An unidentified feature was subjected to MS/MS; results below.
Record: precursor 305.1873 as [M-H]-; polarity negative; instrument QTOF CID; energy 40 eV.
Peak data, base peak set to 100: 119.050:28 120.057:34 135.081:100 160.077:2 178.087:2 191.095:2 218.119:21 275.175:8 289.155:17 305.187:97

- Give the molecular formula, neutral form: C17H26N2O3
- Output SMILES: CC(C)c1ccc(C(=O)NCC(C)N2CCOCC2)c(O)c1
- State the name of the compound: 2-hydroxy-N-[2-(morpholin-4-yl)propyl]-4-(propan-2-yl)benzamide
